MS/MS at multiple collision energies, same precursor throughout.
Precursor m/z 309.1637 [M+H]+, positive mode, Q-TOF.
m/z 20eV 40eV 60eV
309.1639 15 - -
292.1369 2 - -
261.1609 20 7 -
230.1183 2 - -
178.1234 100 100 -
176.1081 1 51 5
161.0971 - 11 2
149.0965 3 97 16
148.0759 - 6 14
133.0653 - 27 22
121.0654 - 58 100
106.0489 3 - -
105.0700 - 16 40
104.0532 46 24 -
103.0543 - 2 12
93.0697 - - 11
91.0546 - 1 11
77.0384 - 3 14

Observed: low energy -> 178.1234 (C11H16NO+) base peak; high energy -> 121.0654 (C8H9O+) base peak.
Base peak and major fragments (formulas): 261.1609 C15H21N2O2+, 178.1234 C11H16NO+, 176.1081 C11H14NO+, 161.0971 C11H13O+, 149.0965 C10H13O+, 148.0759 C9H10NO+, 133.0653 C9H9O+, 121.0654 C8H9O+. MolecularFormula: C16H24N2O2S. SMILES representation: CSCCC(N)C(=O)N1CCc2ccc(OCC)cc2C1.
